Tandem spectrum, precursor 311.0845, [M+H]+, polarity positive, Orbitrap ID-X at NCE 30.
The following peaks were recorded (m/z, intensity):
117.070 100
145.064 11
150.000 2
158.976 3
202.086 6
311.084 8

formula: C17H14N2O2S
name: 1-PHENYL-N-[3-(THIOPHEN-3-YL)-1,2-OXAZOL-5-YL]CYCLOPROPANE-1-CARBOXAMIDE
smiles: O=C(Nc1cc(-c2ccsc2)no1)C1(c2ccccc2)CC1
